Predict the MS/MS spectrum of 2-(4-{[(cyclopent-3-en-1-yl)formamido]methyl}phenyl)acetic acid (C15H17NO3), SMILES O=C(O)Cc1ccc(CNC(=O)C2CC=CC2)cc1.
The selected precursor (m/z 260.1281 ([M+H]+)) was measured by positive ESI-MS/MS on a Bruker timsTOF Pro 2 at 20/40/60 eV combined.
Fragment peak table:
mz,intensity
77.039,24
79.055,13
103.055,12
105.070,20
107.049,73
149.060,100
214.123,11
260.128,17
